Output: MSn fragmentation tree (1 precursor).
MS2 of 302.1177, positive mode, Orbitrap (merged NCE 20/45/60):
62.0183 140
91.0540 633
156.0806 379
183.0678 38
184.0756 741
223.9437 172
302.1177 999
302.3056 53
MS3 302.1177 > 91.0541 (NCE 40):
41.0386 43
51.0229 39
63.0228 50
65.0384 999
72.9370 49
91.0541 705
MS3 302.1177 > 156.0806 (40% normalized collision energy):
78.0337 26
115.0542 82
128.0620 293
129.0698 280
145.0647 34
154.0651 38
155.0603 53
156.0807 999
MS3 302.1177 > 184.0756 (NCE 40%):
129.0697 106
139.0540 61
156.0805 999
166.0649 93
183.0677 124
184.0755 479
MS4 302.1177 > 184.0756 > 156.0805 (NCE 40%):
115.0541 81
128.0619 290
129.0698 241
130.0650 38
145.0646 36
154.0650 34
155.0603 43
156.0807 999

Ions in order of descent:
C20H16NO2+ -(C13H9NO2)-> C7H7+
C20H16NO2+ -(C9H6O2)-> C11H10N+
C20H16NO2+ -(C8H6O)-> C12H10NO+ -(CO)-> C11H10N+
adduct	[M+H]+
formula	C20H15NO2
smiles	O=C(Cc1ccccc1)Nc1ccc2c(c1)oc1ccccc12
